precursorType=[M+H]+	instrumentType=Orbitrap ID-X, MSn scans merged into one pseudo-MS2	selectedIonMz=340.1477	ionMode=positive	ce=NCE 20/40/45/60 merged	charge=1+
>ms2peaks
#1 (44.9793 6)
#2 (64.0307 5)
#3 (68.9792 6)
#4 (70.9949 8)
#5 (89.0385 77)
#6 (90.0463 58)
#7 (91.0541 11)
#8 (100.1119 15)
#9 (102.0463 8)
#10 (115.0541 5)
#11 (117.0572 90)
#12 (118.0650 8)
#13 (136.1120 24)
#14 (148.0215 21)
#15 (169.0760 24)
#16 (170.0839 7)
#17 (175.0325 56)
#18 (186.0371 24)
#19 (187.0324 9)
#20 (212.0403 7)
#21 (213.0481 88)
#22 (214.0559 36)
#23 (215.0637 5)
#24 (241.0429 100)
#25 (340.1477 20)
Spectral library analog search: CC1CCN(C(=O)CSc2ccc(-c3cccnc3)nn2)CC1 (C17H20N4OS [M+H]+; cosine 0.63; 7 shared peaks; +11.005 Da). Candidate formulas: C19H21N3OS (-0.3 ppm), C13H20F3N3O4 (-0.5 ppm), C10H21N5O8 (+4.2 ppm), C21H22ClNO (+4.2 ppm); 23 CHNOPSFCl formulas within 5 ppm. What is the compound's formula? C19H21N3OS. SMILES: CC1CCN(C(=O)Cc2csc3nc(-c4ccccc4)cn23)CC1.
